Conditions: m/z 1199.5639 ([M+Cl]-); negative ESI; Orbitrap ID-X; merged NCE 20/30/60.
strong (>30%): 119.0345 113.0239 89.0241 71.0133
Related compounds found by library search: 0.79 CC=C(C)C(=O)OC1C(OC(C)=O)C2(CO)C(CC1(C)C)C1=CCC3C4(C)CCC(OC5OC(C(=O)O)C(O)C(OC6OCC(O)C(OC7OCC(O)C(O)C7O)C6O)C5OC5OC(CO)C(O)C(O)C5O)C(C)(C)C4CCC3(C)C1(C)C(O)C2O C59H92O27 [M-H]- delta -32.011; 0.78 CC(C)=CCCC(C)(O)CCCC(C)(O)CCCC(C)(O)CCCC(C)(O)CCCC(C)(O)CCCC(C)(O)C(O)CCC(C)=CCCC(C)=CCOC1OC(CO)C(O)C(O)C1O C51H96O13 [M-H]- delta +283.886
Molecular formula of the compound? C56H92O25
Give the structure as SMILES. CC1CCC2(OC1)OC1CC3C4CC=C5CC(OCCC(COC6OC(CO)C(OC7OC(CO)C(O)C(O)C7O)C(O)C6O)COC6OC(CO)C(OC7OC(CO)C(O)C(O)C7O)C(O)C6O)CCC5(C)C4CCC3(C)C1C2C
Which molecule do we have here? Glyco-diosgenin
